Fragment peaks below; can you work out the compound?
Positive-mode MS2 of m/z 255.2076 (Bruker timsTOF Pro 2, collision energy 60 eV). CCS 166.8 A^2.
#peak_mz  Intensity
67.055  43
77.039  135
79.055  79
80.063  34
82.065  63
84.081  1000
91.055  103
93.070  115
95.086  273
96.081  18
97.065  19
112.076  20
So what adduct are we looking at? [M+H]+
Monoisotopic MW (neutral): 254.1994
Precursor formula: C14H27N2O2+
Product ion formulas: 95.086 C7H11+, 93.070 C7H9+, 91.055 C7H7+, 84.081 C5H10N+, 77.039 C6H5+
What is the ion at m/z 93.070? C7H9+
Precursor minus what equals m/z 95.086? C7H16N2O2
Class-specific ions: 84.081 = tetrahydropyridinium (piperidine type)
Composition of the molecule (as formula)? C14H26N2O2
Note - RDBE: 3
Which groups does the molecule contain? amide, methoxy, secondary amine, piperidine
Q: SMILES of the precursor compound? C1(C(=O)NC2CC(C)(OC)C2(C)C)CCCNC1
